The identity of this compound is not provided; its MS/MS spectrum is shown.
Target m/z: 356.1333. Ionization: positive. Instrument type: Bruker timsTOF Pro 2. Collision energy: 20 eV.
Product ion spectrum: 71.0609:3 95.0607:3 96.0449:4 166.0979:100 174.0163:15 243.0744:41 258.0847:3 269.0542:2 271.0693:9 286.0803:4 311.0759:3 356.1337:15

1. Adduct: [M+H]+
2. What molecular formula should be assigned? C15H16F3N5O2
3. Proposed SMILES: CN(C)c1noc(C2CCCN2C(=O)c2ccnc(C(F)(F)F)c2)n1
4. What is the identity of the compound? N,N-dimethyl-5-{1-[2-(trifluoromethyl)pyridine-4-carbonyl]pyrrolidin-2-yl}-1,2,4-oxadiazol-3-amine
